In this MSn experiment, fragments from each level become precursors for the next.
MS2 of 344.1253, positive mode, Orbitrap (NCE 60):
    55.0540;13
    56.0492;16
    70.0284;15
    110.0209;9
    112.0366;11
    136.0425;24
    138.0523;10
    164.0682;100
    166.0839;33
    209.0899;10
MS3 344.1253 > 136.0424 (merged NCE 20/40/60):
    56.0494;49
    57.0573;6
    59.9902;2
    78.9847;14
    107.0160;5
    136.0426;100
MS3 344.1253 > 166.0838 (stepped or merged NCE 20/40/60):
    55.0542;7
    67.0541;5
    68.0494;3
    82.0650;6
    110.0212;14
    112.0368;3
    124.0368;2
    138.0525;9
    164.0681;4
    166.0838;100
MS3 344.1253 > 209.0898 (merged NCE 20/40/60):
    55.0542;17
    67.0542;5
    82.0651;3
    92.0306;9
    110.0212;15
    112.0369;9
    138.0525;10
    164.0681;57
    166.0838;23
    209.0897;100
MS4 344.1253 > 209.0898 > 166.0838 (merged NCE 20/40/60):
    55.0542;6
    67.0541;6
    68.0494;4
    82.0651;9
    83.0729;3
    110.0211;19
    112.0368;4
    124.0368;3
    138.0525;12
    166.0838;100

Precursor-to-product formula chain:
C12H21F3N3O3S+ -(C8H11F3N2O)-> C4H10NO2S+
C12H21F3N3O3S+ -(C5H10N2O3S)-> C7H11F3N+
C12H21F3N3O3S+ -(C4H9NO2S)-> C8H12F3N2O+ -(CHNO)-> C7H11F3N+
Q: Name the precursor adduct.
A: [M+H]+
Q: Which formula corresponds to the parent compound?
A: C12H20F3N3O3S
Q: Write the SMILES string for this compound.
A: O=C(NCC1CCN(CC(F)(F)F)C1)N1CCS(=O)(=O)CC1
